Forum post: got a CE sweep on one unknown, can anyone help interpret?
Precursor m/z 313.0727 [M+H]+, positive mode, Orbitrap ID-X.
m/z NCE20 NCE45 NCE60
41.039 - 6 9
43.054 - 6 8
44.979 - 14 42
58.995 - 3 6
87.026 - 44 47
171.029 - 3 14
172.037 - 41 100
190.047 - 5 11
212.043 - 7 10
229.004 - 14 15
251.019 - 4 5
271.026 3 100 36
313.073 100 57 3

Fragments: 271.026 C10H6F3N4S+
Formula: C13H11F3N4S
Smiles: CCCc1nn2c(-c3cccc(C(F)(F)F)c3)nnc2s1
